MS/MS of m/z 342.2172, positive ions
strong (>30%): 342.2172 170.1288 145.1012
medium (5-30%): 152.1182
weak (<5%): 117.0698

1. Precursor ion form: [M+H]+
2. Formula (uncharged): C20H27N3O2
3. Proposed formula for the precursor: C20H28N3O2+
4. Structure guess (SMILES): Cc1ccccc1C1(C(=O)N2CCCC(N3CCNC3=O)C2)CCC1
5. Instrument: Orbitrap ID-X
6. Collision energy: NCE 20%
